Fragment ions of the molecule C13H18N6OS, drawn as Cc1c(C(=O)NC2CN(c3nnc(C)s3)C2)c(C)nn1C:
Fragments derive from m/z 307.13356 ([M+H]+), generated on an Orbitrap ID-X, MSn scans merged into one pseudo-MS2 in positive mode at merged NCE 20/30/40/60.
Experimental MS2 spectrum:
strong (>30%): 137.07068
medium (5-30%): 56.04943 65.03847 66.04630 79.05407 307.13341
weak (<5%): 42.03383 53.03854 67.01773 68.04936 81.06970 154.04307
